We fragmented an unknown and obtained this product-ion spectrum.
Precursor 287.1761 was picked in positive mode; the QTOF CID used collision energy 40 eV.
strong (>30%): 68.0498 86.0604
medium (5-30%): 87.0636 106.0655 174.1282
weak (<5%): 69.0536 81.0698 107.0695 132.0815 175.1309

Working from [M+H]+: M = 287.1761 - 1.0073 = 286.1688 Da.
Candidates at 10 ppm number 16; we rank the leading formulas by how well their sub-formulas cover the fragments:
C10H19FN8O +7.8 ppm, 96%
C17H22N2O2 +2.4 ppm, 94%
C14H23FN2O3 -1.6 ppm, 82%
Equal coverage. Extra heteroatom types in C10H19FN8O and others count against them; C17H22N2O2 stands (+2.4 ppm, RDBE 8).
Interpreting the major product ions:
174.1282 C12H16N+, loss of C5H7NO2
106.0655 C7H8N+, loss of C10H15NO2
86.0604 C4H8NO+, loss of C13H15NO
68.0498 C4H6N+, loss of C13H17NO2
Identified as O=C(C1CC(O)CN1)N1CC2(CCCC2)c2ccccc21 (molecular formula C17H22N2O2).
